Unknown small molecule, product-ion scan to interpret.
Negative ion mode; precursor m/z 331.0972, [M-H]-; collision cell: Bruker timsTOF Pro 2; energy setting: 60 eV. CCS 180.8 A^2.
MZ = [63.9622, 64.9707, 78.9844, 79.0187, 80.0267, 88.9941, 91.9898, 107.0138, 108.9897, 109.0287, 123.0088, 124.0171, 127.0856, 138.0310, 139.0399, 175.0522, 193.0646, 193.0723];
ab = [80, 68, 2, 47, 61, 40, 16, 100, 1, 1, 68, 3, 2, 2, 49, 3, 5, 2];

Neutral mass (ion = [M-H]-): 331.0972 + 1.0073 = 332.1045 Da.
Mass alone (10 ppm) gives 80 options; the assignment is C13H20N2O6S, error +0.8 ppm, RDBE 5.
Fragment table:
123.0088 C6H3O3-, loss of C7H16N2O3S
107.0138 C6H3O2-, loss of C7H16N2O4S
80.0267 C5H4O-, loss of C8H15N2O5S
64.9707 HO2S-, loss of C13H18N2O4
63.9622 O2S-, loss of C13H19N2O4
Substructure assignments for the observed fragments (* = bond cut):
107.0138 *C(=O)c1cc(*)c(C)o1
80.0267 *c1cc(*)c(C)o1
Identified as COC(=O)c1cc(S(=O)(=O)NCCN2CCOCC2)c(C)o1 (molecular formula C13H20N2O6S).
